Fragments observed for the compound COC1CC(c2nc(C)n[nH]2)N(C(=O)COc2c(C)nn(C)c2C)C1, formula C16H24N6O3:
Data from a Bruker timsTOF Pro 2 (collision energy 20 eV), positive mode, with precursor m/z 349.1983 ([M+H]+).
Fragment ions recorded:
strong (>30%): 183.1252 349.1992
medium (5-30%): 97.0648 98.0612 100.0769 167.0823 181.1093 192.1016 193.1092 194.1176 223.1207 224.1277 331.1881
weak (<5%): 151.0987 280.1778 303.1934
Ion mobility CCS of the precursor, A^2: 176.2
